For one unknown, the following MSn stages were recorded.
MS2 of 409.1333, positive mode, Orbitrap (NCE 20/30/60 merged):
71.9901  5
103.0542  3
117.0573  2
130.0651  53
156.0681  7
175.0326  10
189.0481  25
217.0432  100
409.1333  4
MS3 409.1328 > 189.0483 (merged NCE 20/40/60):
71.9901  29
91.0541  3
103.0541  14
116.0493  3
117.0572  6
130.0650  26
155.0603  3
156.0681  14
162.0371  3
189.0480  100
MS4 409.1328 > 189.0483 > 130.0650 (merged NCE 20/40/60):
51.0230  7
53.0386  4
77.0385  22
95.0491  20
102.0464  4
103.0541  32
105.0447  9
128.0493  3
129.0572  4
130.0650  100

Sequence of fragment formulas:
C21H21N4O3S+ -(C11H12N2O3)-> C10H9N2S+ -(CHNS)-> C9H8N+
{"adduct": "[M+H]+", "formula": "C21H20N4O3S", "smiles": "CCOc1ccc(-c2noc(CSc3nccn3-c3ccccc3)n2)cc1OC"}
